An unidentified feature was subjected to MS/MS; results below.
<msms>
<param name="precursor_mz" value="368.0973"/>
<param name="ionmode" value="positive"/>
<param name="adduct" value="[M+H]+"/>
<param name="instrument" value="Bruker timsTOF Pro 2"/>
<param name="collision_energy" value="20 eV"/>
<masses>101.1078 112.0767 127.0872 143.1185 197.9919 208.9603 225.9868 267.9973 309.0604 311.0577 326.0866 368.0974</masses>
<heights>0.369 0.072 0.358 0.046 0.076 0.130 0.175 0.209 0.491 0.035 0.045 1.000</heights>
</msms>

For [M+H]+ the neutral molecule weighs 368.0973 - 1.0073 = 367.0900.
Elemental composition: C16H22BrN3O2, +1.3 ppm, RDBE 7.
Product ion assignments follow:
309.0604 C14H18BrN2O+, loss of C2H5NO
267.9973 C11H11BrNO2+, loss of C5H12N2
225.9868 C9H9BrNO+, loss of C7H14N2O
208.9603 C9H6BrO+, loss of C7H17N3O
197.9919 C8H9BrN+, loss of C8H14N2O2
143.1185 C7H15N2O+, loss of C9H8BrNO
127.0872 C6H11N2O+, loss of C10H12BrNO
112.0767 C6H10NO+, loss of C10H13BrN2O
101.1078 C5H13N2+, loss of C11H10BrNO2
Fragments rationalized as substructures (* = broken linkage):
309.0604 *C(CC(=O)N1CCC(CN)C1)c1ccc(Br)cc1
267.9973 *C(=O)CC(NC(C)=O)c1ccc(Br)cc1
225.9868 *C(NC(C)=O)c1ccc(Br)cc1
208.9603 *C(=O)CC(*)c1ccc(Br)cc1
Thus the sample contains N-{3-[3-(aminomethyl)pyrrolidin-1-yl]-1-(4-bromophenyl)-3-oxopropyl}acetamide (C16H22BrN3O2), drawn as CC(=O)NC(CC(=O)N1CCC(CN)C1)c1ccc(Br)cc1.
